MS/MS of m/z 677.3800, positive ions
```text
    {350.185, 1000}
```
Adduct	[2M+Na]+
Formula	C19H25N3O2
Precursor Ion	C38H50N6NaO4+
Fragments	350.185 C19H25N3NaO2+
Rdbe	9
Instrument	Bruker timsTOF Pro 2
Collision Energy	20 eV
Ccs	260.1
